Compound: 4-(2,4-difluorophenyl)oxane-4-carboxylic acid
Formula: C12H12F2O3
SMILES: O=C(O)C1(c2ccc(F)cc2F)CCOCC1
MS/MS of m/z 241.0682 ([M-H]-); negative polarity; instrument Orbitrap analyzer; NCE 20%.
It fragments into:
• 109.009 → 47
• 137.040 → 10
• 151.056 → 50
• 159.044 → 11
• 163.056 → 20
• 179.050 → 32
• 197.077 → 77
• 221.061 → 100
